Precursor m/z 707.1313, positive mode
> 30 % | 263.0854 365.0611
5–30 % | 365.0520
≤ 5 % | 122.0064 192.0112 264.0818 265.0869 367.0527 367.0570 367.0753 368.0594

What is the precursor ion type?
[2M+Na]+
Give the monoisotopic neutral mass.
342.0708
Candidate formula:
C14H18N2O4S2
Assigned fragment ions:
192.0112 C9H6NO2S+
RDBE:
7
Give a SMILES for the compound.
Cc1oc(-c2cccs2)nc1C(=O)N(C)C(C)CS(C)(=O)=O
MS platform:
Bruker timsTOF Pro 2
CE:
60 eV
CCS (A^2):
247.0
